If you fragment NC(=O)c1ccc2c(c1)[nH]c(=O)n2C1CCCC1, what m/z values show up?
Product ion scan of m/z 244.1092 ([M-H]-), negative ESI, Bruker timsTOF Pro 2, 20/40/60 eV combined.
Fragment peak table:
strong (>30%): 244.110 176.046
medium (5-30%): 133.041 158.036 175.038
weak (<5%): 132.033 216.114 173.060
